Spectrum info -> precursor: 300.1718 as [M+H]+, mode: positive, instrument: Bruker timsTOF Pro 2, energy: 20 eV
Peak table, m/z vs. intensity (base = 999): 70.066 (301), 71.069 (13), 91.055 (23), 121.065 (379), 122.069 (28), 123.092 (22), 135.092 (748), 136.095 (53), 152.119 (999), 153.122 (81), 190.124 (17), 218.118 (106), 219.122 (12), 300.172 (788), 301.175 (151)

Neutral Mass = 299.1634
Precursor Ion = C17H22N3O2+
Fragments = 218.118 C13H16NO2+, 152.119 C8H14N3+, 135.092 C8H11N2+, 121.065 C8H9O+, 70.066 C4H8N+
Diagnostic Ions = 91.055 = benzyl/tropylium; 70.066 = pyrrolinium (proline/pyrrolidine immonium)
Formula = C17H21N3O2
Rdbe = 9
Groups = amide; methoxy; benzene ring; pyrrolidine; pyrazole
Smiles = COc1ccccc1CC(=O)N1CCCC1c1cnn(C)c1
